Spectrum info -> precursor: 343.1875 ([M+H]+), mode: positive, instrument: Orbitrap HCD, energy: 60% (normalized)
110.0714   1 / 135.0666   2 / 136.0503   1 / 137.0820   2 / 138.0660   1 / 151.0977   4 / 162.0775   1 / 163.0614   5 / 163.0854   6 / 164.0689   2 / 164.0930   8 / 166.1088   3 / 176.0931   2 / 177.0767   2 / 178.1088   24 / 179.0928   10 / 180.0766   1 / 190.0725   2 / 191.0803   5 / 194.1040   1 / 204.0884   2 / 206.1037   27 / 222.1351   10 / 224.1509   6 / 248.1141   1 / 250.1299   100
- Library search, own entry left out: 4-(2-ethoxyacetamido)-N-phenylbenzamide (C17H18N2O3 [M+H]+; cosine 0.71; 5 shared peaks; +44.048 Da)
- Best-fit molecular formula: C17H22N6O2
- What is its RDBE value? 10
- Translate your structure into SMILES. CN(C)c1nc(N2CCOCC2)ncc1NC(=O)Nc1ccccc1
